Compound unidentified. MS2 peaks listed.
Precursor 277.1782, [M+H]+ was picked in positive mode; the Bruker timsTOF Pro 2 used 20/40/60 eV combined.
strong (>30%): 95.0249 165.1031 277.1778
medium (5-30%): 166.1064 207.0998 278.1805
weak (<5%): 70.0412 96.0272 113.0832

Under [M+H]+, neutral M equals 277.1782 - 1.0073 = 276.1709 Da.
Mass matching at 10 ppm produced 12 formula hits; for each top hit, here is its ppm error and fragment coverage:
C10H21FN6O2 -0.3 ppm, 93%
C11H25N4O2P -2.1 ppm, 93%
C12H25ClN4O -2.8 ppm, 6%
C13H20N6O +3.9 ppm, 93%
C12H24N2O5 +8.7 ppm, 7%
Tied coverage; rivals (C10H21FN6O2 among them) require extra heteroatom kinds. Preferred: C13H20N6O, +3.9 ppm, RDBE 7.
Product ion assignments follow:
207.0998 C8H11N6O+, loss of C5H10
165.1031 C9H13N2O+, loss of C4H8N4
113.0832 C4H9N4+, loss of C9H12N2O
95.0249 C4H3N2O+, loss of C9H18N4
Portions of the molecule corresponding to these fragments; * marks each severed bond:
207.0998 *n1ccc(C(=O)N(C)Cc2nnc[nH]2)n1
165.1031 *C(=O)c1ccn(C(CC)CC)n1
113.0832 *N(C)Cc1nnc[nH]1
95.0249 *C(=O)c1ccn(*)n1
Annotation: C(C)C(CC)n1ccc(C(=O)N(C)Cc2nnc[nH]2)n1, C13H20N6O
